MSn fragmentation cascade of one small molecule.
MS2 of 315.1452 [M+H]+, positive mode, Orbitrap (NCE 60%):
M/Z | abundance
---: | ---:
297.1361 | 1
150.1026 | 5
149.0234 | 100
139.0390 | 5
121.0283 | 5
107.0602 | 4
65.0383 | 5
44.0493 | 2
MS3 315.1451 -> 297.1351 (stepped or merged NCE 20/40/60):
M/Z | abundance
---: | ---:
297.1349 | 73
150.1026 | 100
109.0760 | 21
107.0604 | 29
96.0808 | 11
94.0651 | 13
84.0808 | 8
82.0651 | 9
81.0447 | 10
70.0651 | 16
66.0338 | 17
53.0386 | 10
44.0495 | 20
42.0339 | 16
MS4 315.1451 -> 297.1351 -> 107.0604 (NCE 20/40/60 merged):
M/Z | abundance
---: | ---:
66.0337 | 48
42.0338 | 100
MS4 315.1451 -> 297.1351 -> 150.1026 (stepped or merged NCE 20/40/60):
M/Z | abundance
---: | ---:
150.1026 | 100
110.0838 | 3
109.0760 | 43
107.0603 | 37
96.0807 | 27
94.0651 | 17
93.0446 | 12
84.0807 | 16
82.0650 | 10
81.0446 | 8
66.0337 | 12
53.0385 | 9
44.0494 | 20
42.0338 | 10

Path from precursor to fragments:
C16H19N4O3+ -(H2O)-> C16H17N4O2+ -(C10H10N2O2)-> C6H7N2+
C16H19N4O3+ -(H2O)-> C16H17N4O2+ -(C8H5NO2)-> C8H12N3+
Formula:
C16H18N4O3
Inferred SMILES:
Cc1cc(N(C)C)nc(CNC(=O)c2ccc3c(c2)OCO3)n1
